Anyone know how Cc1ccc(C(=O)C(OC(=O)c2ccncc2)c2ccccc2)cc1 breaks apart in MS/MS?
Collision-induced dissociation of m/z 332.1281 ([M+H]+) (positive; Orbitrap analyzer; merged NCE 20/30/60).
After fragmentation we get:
+++ [> 30 %]: 124.0391 [C6H6NO2+] 166.0772 [C13H10+] 332.1292
++ [5–30 %]: 80.0490 [C5H6N+] 96.0440 [C5H6NO+] 133.0645 [C9H9O+] 165.0695 [C13H9+] 181.1012 [C14H13+] 209.0965 [C15H13O+]
+ [≤ 5 %]: 153.0693 179.0852 [C14H11+]
